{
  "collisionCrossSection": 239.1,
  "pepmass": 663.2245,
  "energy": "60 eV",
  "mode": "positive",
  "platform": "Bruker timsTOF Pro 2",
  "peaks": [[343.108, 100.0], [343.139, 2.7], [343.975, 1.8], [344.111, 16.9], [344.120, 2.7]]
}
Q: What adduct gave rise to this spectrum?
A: [2M+Na]+
Q: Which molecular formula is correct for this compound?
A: C16H17FN2O4
